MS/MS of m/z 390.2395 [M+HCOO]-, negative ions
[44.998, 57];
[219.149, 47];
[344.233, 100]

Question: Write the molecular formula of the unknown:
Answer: C20H31N3O2
Question: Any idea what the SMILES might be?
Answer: C(C)CN(CCC)C(=O)c1ccc(NC(=O)NC2CCCCC2)cc1
Question: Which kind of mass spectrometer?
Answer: Orbitrap ID-X
Question: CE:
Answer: NCE 20%
